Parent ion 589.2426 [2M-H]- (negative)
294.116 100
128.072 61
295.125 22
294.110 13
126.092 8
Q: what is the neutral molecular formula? C15H21NO3S
Identify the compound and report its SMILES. c1cc(CCCC(=O)N2CCCCC2C(=O)O)sc1C
Molecule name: 1-[4-(5-methylthiophen-2-yl)butanoyl]piperidine-2-carboxylic acid
Instrument: Bruker timsTOF Pro 2
Collision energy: 40 eV
Collision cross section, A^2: 238.2
